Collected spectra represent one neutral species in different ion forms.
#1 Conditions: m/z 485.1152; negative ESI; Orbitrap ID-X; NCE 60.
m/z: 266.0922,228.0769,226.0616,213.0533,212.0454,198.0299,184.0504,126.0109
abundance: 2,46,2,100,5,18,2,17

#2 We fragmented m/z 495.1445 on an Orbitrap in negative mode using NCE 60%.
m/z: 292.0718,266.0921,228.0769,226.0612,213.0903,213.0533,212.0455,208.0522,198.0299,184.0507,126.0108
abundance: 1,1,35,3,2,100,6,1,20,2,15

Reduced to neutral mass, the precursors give 450.1458 from 485.1152 as [M+Cl]-; 450.1463 from 495.1445 as [M+HCOO]-.
1. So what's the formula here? C24H23ClN4O3
2. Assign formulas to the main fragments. from the [M+HCOO]- precursor, 228.0769 C12H10N3O2-, 212.0455 C11H6N3O2-
3. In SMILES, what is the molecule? COc1cc2ncc(C#N)c(N3CCC(C(=O)Nc4cccc(Cl)c4)CC3)c2cc1OC
4. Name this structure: N-(3-CHLOROPHENYL)-1-(3-CYANO-6,7-DIMETHOXYQUINOLIN-4-YL)PIPERIDINE-4-CARBOXAMIDE
